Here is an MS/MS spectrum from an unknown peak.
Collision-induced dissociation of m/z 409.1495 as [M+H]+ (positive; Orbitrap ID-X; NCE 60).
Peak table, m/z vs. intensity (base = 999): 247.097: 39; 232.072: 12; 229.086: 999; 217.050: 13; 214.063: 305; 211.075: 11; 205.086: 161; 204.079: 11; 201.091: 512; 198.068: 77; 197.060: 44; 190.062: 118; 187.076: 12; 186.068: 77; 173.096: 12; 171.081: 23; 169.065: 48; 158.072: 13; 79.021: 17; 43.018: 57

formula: C20H24O9
name: Tinnevellin glucoside
smiles: COc1cc(OC2OC(CO)C(O)C(O)C2O)cc2cc(C)c(C(C)=O)c(O)c12
